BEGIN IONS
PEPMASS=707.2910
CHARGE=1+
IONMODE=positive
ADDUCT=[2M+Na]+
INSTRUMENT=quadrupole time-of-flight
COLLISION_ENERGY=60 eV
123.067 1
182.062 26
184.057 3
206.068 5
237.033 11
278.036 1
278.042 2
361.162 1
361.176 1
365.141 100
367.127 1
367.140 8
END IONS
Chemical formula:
C18H22N4OS
Suggested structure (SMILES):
CCC(CC)NC(=O)CSc1nnc2cc(C)c3ccccc3n12
Compound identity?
2-({5-methyl-[1,2,4]triazolo[4,3-a]quinolin-1-yl}sulfanyl)-N-(pentan-3-yl)acetamide
